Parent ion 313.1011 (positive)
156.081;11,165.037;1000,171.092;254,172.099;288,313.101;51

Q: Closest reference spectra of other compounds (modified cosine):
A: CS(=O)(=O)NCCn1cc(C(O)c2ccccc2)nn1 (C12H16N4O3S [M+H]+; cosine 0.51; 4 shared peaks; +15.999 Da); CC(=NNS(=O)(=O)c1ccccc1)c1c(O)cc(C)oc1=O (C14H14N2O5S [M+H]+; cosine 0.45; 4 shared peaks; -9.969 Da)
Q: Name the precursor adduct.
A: [M+H]+
Q: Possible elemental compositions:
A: C17H13F5 (+0.3 ppm), C17H16N2O2S (+1.8 ppm), C8H16F4N2O6 (-2.0 ppm), C12H17ClN6S (+4.6 ppm), C14H15ClF2N4 (-4.8 ppm); 28 CHNOPSFCl formulas within 5 ppm
Q: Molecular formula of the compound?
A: C17H16N2O2S
Q: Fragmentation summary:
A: 165.037 C9H9OS+
Q: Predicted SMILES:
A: CCSc1ccc(C(=O)N2CC(=O)Nc3ccccc32)cc1
Q: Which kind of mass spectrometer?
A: Orbitrap ID-X
Q: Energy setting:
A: 30% (normalized)
